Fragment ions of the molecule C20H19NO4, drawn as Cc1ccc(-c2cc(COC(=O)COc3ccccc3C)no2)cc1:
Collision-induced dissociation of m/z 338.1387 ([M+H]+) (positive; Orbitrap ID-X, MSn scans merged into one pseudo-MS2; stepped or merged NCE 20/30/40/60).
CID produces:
strong (>30%): 202.0860 190.0861 144.0806 121.0646 119.0491 117.0698 91.0542 65.0385
